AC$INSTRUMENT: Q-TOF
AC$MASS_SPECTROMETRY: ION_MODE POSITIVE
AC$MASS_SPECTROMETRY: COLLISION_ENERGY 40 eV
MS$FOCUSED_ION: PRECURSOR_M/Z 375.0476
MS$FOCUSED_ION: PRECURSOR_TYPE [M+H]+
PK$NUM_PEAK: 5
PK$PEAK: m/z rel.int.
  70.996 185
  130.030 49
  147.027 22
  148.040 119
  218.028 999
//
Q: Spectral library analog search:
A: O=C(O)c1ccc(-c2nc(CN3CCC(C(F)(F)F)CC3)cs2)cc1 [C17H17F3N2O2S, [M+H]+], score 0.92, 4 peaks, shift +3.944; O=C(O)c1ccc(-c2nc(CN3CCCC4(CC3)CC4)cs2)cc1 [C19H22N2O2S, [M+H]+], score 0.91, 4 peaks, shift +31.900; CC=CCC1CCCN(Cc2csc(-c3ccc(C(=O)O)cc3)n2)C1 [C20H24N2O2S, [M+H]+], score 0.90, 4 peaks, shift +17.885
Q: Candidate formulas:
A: C11H19ClF4O3S2 (+0.8 ppm), C17H14N2O4S2 (+2.2 ppm), C13H12ClFN4O6 (-7.0 ppm), C14H7F5N4O3 (-9.4 ppm); 195 CHNOPSFCl formulas within 10 ppm
Q: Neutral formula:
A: C17H14N2O4S2
Q: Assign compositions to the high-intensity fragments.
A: 218.028 C11H8NO2S+
Q: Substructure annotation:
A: carboxylic acid, sulfone, benzene ring, pyridine, thiazole
Q: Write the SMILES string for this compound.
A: Cc1ccc(S(=O)(=O)Cc2csc(-c3cccc(C(=O)O)c3)n2)nc1
